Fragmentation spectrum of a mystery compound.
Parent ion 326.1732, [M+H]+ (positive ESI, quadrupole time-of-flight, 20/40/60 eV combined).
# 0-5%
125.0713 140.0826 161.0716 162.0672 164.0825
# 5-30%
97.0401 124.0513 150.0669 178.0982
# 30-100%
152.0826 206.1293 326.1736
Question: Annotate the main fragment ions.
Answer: 206.1293 C11H16N3O+, 178.0982 C9H12N3O+, 152.0826 C7H10N3O+, 150.0669 C7H8N3O+, 124.0513 C5H6N3O+
Question: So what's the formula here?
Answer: C16H19N7O
Question: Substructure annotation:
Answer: aniline nitrogen; nitrile; piperidine
Question: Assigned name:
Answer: 5-{[1-(4-ethyl-3-oxo-3,4-dihydropyrazin-2-yl)piperidin-4-yl]amino}pyrazine-2-carbonitrile
Question: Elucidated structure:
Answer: CCn1ccnc(N2CCC(Nc3cnc(C#N)cn3)CC2)c1=O
